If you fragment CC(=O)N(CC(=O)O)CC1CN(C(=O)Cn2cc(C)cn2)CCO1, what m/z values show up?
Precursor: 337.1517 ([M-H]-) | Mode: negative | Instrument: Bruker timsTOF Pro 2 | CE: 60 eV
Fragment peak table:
MZ <- c(72.045, 74.024, 81.045, 86.023, 93.045, 121.040, 139.052, 173.093)
i <- c(0.96, 0.19, 0.71, 0.06, 0.30, 0.68, 0.32, 1.00)
Ion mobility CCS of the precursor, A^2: 176.1
